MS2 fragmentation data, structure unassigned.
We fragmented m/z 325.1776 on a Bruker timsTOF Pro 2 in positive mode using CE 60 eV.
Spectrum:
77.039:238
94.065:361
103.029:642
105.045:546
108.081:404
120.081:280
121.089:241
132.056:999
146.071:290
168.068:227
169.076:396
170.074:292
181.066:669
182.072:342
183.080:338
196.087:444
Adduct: [M+H]+
Formula: C17H20N6O
Smiles: Cc1noc(C23CCN(C)CC2CN(c2ncccc2C#N)C3)n1
